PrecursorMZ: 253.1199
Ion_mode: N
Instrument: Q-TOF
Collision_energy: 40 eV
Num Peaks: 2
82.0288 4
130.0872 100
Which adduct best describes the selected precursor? [M-H]-. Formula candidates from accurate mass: C12H18N2O4 (+2.0 ppm), C10H20F2N2OS (+2.9 ppm), C10H15FN6O (-7.7 ppm), C11H21F2O2P (+9.7 ppm); 15 CHNOPSFCl formulas within 10 ppm. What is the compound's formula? C12H18N2O4. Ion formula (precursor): C12H17N2O4-. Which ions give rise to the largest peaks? 130.0872 C6H12NO2-; 82.0288 C4H4NO-. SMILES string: CCC(C)C(NC(=O)Cc1cc(C)on1)C(=O)O. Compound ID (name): (2S,3S)-3-methyl-2-[2-(5-methyl-1,2-oxazol-3-yl)acetamido]pentanoic acid.
